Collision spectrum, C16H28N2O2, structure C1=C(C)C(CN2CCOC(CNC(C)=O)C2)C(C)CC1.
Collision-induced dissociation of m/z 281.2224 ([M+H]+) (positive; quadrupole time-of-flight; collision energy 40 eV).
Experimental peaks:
| m/z | rel. int. |
|---|---|
| 67.055 | 8 |
| 79.054 | 20 |
| 81.070 | 100 |
| 95.086 | 17 |
| 100.076 | 28 |
| 112.076 | 9 |
| 114.092 | 17 |
| 123.117 | 23 |
Ion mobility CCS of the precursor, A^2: 170.8
